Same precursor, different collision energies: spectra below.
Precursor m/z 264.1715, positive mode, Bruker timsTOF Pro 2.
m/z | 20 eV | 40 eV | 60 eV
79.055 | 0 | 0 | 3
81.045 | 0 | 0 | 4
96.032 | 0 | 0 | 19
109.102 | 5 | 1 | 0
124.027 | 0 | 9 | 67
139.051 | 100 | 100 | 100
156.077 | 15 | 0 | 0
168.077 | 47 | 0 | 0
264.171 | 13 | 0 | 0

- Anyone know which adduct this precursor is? [M+H-H2O]+
- For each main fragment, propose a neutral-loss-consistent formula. 168.077 C7H10N3O2+; 156.077 C6H10N3O2+; 139.051 C6H7N2O2+; 124.027 C5H4N2O2+; 96.032 C4H4N2O+
- So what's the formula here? C14H23N3O3
- Resolved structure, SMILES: COc1cc(C(=O)NCC2(O)CCCC2(C)C)nn1C
